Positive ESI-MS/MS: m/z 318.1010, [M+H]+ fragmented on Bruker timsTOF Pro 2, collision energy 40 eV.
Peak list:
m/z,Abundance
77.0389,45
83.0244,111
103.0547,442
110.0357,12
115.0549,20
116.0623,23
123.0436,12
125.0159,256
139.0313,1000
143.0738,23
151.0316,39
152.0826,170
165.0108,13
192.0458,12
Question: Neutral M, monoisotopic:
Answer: 317.0931
Question: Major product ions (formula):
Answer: 152.0826 C7H10N3O+, 139.0313 C8H8Cl+, 125.0159 C7H6Cl+, 103.0547 C8H7+, 83.0244 C3H3N2O+
Question: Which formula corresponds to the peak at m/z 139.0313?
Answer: C8H8Cl+
Question: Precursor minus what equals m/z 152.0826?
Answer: C9H7ClO
Question: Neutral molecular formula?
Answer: C16H16ClN3O2
Question: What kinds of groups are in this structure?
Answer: benzene ring; aryl chloride
Question: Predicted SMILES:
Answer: CCCc1nc(-c2noc(CCc3cccc(Cl)c3)n2)co1
